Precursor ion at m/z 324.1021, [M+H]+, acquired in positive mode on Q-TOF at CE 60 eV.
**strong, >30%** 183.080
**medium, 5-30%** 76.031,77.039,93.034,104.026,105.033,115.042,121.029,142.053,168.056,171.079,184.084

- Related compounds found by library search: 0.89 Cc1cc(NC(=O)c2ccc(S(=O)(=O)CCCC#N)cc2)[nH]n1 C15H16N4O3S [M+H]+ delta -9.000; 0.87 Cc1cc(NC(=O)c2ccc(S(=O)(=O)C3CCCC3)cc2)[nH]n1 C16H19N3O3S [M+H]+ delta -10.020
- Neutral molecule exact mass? 323.0940
- Candidate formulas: C13H15FN5O2P (+0.3 ppm), C7H14F5N7S (-1.0 ppm), C14H17N3O4S (+2.6 ppm), C8H20Cl2FN5O3 (+6.5 ppm), C11H18F5NO2S (-9.3 ppm); 64 CHNOPSFCl formulas within 10 ppm
- What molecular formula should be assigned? C14H17N3O4S
- Report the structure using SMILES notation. COCCS(=O)(=O)c1ccc(C(=O)Nc2cc(C)n[nH]2)cc1
